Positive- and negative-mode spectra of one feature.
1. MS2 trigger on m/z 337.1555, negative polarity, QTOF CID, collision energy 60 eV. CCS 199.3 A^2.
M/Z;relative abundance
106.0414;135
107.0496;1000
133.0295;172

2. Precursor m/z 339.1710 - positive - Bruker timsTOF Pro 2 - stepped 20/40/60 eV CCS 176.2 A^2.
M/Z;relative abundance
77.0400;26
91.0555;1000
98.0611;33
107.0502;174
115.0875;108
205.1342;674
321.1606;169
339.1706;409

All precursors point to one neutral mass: 338.1628 from 337.1555 as [M-H]-; 338.1637 from 339.1710 as [M+H]+.
formula	C20H22N2O3
fragments	from the [M+H]+ precursor, 321.1606 C20H21N2O2+; 205.1342 C12H17N2O+; 115.0875 C5H11N2O+; 107.0502 C7H7O+; 91.0555 C7H7+
smiles	O=C(Cc1ccccc1O)NCC1CC(=O)N(Cc2ccccc2)C1
